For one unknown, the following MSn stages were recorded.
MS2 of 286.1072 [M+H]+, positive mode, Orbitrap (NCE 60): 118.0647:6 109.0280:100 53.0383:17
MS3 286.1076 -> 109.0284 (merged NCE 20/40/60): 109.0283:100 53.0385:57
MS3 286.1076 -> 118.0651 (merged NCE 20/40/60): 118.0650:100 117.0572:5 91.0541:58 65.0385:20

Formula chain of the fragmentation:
C16H16NO4+ -(C10H11NO2)-> C6H5O2+
C16H16NO4+ -(C8H8O4)-> C8H8N+
Formula: C16H15NO4
Smiles: O=C(c1ccc(C)o1)N1CC(CC(=O)O)c2ccccc21
